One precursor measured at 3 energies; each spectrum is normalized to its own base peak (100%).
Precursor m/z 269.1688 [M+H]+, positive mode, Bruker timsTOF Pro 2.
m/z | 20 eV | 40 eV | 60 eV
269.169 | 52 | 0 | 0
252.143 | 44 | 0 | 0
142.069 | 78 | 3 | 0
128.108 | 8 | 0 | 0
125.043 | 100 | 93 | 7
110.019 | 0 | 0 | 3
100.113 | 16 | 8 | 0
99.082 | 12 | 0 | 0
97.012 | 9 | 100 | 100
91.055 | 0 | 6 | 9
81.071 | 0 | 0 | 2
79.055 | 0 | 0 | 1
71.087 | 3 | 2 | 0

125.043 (C7H9S+) rules the low-energy spectrum, and 97.012 (C5H5S+) rules the high-energy one.
{"formula": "C14H24N2OS", "name": "2-(aminomethyl)-2-ethyl-N-[1-(thiophen-2-yl)propan-2-yl]butanamide", "smiles": "CCC(CC)(CN)C(=O)NC(C)Cc1cccs1"}
